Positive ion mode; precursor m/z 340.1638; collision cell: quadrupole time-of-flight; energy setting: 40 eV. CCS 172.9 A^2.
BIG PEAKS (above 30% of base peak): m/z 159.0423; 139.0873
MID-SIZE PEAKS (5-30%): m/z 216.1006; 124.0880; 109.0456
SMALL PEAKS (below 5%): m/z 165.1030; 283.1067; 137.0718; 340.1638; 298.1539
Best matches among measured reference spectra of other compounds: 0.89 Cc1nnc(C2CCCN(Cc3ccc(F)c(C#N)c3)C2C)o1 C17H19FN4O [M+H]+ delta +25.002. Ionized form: [M+H]+. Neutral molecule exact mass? 339.1558. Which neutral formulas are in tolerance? C17H20F3N3O (+2.0 ppm), C11H22FN5O6 (+3.3 ppm), C17H23F2N3S (-4.6 ppm); 42 CHNOPSFCl formulas within 10 ppm. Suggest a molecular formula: C17H20F3N3O. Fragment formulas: 216.1006 C11H13F3N+; 165.1030 C9H13N2O+; 159.0423 C8H6F3+; 139.0873 C7H11N2O+. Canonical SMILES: C1CCN(Cc2ccccc2C(F)(F)F)C(C)C1c1nnc(C)o1.
